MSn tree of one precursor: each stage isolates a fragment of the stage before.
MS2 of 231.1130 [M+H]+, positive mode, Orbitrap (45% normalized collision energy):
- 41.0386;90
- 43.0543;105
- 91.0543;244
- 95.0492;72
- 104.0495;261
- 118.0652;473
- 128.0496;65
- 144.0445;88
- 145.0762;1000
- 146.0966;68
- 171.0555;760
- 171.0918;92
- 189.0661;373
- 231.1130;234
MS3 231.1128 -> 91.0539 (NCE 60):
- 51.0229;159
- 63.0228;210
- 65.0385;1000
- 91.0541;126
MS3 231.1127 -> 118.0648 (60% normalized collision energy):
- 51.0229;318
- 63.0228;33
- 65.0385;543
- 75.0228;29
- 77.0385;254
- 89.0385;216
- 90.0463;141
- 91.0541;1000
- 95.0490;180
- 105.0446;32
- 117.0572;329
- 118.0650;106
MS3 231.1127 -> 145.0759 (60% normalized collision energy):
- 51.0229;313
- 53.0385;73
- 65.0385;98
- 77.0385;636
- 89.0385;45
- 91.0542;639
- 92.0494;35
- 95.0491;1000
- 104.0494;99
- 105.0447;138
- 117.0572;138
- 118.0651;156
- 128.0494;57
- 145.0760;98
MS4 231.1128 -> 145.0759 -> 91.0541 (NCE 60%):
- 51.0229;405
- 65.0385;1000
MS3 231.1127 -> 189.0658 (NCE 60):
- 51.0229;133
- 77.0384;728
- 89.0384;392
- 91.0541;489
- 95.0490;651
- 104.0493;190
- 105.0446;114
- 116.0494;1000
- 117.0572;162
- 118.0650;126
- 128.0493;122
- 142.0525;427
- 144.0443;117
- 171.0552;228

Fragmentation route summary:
C13H15N2O2+ -(C4H6O2)-> C9H9N2+ -(C2H2N2)-> C7H7+
C13H15N2O2+ -(C3H6)-> C10H9N2O2+
formula	C13H14N2O2
smiles	CC(C)c1c(C(=O)O)cnn1-c1ccccc1
name	5-isopropyl-1-phenyl-1H-pyrazole-4-carboxylic acid
